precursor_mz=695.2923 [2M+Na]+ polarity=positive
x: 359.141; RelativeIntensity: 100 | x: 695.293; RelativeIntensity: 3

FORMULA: C17H24N2O3S
INSTRUMENT: Bruker timsTOF Pro 2
COLLISION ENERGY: 20 eV
CCS: 258.0
